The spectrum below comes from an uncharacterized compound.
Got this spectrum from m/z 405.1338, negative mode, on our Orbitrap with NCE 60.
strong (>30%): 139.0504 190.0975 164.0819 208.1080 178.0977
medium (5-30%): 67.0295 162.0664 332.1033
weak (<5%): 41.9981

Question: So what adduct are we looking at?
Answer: [M-H]-
Question: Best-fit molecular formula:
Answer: C19H23ClN4O4
Question: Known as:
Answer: N-(3-CHLORO-4-METHOXYPHENYL)-2-[4-ETHYL-2-(MORPHOLIN-4-YL)-6-OXO-1,6-DIHYDROPYRIMIDIN-1-YL]ACETAMIDE
Question: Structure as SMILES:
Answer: CCc1cc(=O)n(CC(=O)Nc2ccc(OC)c(Cl)c2)c(N2CCOCC2)n1
